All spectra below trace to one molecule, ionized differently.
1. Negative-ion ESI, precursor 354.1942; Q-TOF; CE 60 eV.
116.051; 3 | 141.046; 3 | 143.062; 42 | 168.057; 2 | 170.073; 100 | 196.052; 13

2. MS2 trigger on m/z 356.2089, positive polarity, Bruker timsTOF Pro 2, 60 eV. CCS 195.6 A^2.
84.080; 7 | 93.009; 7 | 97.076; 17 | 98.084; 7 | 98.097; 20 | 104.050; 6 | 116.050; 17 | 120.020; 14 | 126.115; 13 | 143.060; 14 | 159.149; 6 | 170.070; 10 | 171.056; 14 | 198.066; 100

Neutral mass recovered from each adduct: 355.2015 from 354.1942 as [M-H]-; 355.2016 from 356.2089 as [M+H]+.
FORMULA	C19H25N5O2
FRAGMENTS	from the [M-H]- precursor, 196.052 C11H6N3O-, 170.073 C10H8N3-
SMILES	CC(O)CN1CCN(C(=O)Nc2cnc(-c3ccccc3)nc2)C(C)C1
